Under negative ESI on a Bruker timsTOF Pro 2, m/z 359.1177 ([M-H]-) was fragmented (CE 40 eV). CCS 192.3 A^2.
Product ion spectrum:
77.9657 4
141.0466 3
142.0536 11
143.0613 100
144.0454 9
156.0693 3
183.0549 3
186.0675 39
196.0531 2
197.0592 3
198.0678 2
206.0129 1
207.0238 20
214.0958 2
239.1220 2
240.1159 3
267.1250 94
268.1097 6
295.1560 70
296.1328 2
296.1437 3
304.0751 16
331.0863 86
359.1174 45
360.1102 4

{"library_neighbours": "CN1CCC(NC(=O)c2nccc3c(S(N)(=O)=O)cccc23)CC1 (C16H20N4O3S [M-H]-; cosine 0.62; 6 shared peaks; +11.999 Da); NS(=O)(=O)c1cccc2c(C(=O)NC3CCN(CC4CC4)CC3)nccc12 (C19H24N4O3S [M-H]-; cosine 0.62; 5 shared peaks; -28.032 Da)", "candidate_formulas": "C16H22ClFN2O4 (-0.7 ppm), C17H20N4O3S (-1.8 ppm), C16H25Cl2F3O (+4.2 ppm), C20H24O2S2 (+8.9 ppm), C16H20F3N2O2P (+9.8 ppm); 100 CHNOPSFCl formulas within 10 ppm", "formula": "C17H20N4O3S", "smiles": "NS(=O)(=O)c1cccc2c(C(=O)N3CCN(C4CC4)CC3)nccc12", "name": "1-(4-cyclopropylpiperazine-1-carbonyl)isoquinoline-5-sulfonamide"}
